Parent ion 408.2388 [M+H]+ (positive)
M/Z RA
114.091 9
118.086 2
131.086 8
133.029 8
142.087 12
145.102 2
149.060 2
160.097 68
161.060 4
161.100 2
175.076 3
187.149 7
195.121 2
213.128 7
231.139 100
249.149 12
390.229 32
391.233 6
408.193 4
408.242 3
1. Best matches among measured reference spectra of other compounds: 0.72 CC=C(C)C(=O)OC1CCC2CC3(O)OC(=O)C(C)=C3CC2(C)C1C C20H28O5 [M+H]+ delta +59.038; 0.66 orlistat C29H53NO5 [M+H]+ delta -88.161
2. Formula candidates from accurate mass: C22H33NO6 (+1.8 ppm), C20H35F2NO3S (+2.3 ppm), C20H38FNO2S2 (-3.1 ppm); 25 CHNOPSFCl formulas within 5 ppm
3. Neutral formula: C22H33NO6
4. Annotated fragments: 390.229 C22H32NO5+; 249.149 C15H21O3+; 231.139 C15H19O2+; 160.097 C7H14NO3+; 142.087 C7H12NO2+
5. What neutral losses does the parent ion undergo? H2O (water) to 390.229
6. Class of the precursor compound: Organoheterocyclic compounds / Naphthofurans
7. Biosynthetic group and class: Terpenoids; Sesquiterpenoids
8. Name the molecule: Berkedrimane B
9. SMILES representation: CC(=O)NC(C(=O)OC1CCC(C)(C)C2CC=C3C(=O)OCC3(O)C12C)C(C)C
10. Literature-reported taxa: Penicillium solitum
11. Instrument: Orbitrap ID-X
12. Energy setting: NCE 15%
